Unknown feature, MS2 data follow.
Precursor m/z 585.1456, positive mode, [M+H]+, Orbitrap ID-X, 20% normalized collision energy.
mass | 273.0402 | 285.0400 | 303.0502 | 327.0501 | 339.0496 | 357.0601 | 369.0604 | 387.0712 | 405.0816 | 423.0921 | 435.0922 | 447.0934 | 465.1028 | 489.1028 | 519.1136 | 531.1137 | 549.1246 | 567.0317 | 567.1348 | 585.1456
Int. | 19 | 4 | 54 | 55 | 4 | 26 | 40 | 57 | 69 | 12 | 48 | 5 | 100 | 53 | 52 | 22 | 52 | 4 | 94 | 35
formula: C25H28O16
groups: phenol; alcohol; glycoside; benzene ring
smiles: O=c1c2cc(OC3OC(CO)C(O)C(O)C3O)c(O)cc2oc2cc(O)c(C3OC(CO)C(O)C(O)C3O)c(O)c12
name: Neomangiferin
